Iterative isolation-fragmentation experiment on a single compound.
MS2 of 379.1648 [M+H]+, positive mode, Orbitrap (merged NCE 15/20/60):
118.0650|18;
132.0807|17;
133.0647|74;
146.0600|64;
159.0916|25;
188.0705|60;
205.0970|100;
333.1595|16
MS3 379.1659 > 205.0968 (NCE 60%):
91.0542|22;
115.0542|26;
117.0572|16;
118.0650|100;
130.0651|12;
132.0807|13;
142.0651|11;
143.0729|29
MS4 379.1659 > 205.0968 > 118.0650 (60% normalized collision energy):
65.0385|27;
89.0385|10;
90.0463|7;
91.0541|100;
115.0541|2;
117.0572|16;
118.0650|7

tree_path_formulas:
C22H23N2O4+ -(C11H10O2)-> C11H13N2O2+ -(C3H5NO2)-> C8H8N+
- Molecular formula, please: C22H22N2O4
- Structural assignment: O=C(CCc1ccc2c(c1)CCO2)NC(Cc1c[nH]c2ccccc12)C(=O)O
